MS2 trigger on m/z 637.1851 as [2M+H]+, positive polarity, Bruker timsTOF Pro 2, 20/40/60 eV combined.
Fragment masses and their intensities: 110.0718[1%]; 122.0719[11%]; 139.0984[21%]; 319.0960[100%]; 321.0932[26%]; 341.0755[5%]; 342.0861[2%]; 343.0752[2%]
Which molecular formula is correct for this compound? C15H15ClN4O2. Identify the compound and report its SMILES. O=C(NCc1nnc2n1CCC2)C1Cc2cc(Cl)ccc2O1.
